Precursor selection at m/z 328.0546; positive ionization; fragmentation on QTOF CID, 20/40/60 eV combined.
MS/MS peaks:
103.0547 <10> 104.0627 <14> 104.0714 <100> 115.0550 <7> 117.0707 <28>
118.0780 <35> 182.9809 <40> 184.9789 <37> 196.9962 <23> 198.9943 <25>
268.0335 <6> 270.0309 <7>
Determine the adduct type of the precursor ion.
[M+H]+
What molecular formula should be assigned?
C14H18BrNO3
SMILES:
COC(=O)C(C)NC(=O)CCc1ccc(Br)c(C)c1
